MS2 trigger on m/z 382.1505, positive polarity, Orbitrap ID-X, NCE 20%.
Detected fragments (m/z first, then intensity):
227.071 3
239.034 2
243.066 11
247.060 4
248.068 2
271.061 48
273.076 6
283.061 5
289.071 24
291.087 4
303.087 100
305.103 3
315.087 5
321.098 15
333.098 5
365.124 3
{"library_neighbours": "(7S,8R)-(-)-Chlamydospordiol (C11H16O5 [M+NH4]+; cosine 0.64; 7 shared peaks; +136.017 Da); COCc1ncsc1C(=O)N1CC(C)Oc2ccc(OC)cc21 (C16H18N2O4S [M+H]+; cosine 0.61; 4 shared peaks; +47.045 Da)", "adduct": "[M+NH4]+", "formula": "C18H20O8", "class": "Benzenoids > Indanes > Indanones", "smiles": "COC(=O)CC1CC2(C(=O)c3c(O)cccc3C2(O)C(=O)OC)C(C)O1"}
